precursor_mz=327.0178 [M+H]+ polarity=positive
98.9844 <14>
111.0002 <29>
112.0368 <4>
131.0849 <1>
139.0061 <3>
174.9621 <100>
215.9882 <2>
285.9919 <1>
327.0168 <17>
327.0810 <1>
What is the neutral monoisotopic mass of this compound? 326.0104. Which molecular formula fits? C11H10ClF3N2O2S. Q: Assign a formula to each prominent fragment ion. 174.9621 C6H4ClO2S+; 112.0368 C3H5F3N+. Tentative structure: N#CCCN(CC(F)(F)F)S(=O)(=O)c1ccc(Cl)cc1. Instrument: Bruker timsTOF Pro 2. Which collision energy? 20 eV. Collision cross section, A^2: 174.3.
